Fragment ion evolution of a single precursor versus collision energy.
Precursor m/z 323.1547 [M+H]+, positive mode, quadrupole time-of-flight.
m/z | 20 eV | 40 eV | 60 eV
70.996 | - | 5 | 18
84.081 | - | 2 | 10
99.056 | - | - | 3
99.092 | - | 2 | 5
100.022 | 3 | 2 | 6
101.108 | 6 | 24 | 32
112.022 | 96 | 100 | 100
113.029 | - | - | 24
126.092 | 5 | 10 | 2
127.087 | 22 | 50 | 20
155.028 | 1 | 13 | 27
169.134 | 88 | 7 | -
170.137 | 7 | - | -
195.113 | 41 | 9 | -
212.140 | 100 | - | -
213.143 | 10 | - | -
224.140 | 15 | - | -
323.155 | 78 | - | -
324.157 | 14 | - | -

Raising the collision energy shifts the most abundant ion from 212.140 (C10H18N3O2+) to 112.022 (C5H6NS+).
Question: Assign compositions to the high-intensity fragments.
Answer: 224.140 C11H18N3O2+; 212.140 C10H18N3O2+; 195.113 C10H15N2O2+; 169.134 C9H17N2O+; 155.028 C6H7N2OS+; 127.087 C6H11N2O+; 126.092 C7H12NO+; 112.022 C5H6NS+
Question: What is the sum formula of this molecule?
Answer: C15H22N4O2S
Question: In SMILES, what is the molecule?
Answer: c1nc(C)sc1CNC(=O)N1CCCN(C(=O)C2CC2)CC1
